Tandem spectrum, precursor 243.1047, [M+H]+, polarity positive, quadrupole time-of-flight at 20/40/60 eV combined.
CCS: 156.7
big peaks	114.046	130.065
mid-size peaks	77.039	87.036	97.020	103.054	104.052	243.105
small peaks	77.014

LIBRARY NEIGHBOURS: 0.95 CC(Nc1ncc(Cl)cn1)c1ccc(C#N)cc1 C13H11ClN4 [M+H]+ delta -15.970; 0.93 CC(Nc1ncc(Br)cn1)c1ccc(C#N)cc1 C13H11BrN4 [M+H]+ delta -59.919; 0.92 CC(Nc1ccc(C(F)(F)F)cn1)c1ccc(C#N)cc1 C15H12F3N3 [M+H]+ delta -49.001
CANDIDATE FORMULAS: C13H11FN4 (+2.7 ppm), C9H19FO4S (-5.7 ppm), C10H17F3OS (+9.1 ppm), C9H17ClF2N2O (-9.6 ppm); 16 CHNOPSFCl formulas within 10 ppm
FORMULA: C13H11FN4
FRAGMENTS: 130.065 C9H8N+, 114.046 C4H5FN3+, 103.054 C8H7+, 97.020 C4H2FN2+, 77.039 C6H5+
DIAGNOSTIC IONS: 77.039 = phenyl
SMILES: Fc1cnc(NC(C)c2ccc(C#N)cc2)nc1
NAME: 4-{1-[(5-fluoropyrimidin-2-yl)amino]ethyl}benzonitrile
